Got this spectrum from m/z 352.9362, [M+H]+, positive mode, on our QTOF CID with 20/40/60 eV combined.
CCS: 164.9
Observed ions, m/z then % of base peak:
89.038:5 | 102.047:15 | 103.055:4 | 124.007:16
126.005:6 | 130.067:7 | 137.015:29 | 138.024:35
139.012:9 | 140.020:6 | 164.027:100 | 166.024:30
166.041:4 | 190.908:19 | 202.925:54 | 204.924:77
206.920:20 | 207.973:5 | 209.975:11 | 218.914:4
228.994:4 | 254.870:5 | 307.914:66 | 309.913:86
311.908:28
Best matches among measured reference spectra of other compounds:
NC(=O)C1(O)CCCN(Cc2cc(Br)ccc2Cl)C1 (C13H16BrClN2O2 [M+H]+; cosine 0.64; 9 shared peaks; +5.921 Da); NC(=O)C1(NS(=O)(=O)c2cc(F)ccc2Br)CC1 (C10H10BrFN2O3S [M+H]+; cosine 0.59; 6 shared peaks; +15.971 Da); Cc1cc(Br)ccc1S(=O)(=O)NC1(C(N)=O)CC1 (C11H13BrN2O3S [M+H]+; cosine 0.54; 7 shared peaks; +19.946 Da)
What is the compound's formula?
C10H10BrClN2O3S
Assign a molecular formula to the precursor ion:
C10H11BrClN2O3S+
Fragment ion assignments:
307.914 C9H8BrClNO2S+
Ring/double-bond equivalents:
6
Any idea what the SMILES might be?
NC(=O)C1(NS(=O)(=O)c2cc(Br)ccc2Cl)CC1
Compound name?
1-(5-bromo-2-chlorobenzenesulfonamido)cyclopropane-1-carboxamide
